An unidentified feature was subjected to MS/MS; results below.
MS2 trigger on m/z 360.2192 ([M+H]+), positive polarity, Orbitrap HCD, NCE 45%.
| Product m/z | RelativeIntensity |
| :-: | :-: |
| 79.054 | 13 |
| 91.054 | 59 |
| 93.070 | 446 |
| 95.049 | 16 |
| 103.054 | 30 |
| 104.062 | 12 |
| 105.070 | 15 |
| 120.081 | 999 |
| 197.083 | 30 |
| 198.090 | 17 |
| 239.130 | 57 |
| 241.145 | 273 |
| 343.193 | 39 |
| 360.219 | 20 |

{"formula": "C22H25N5", "class": "Quinolines and derivatives / Imidazoquinolines", "smiles": "CCCCc1nc2c(N)nc3ccccc3c2n1Cc1ccc(CN)cc1", "name": "TLR7/8 agonist 1"}
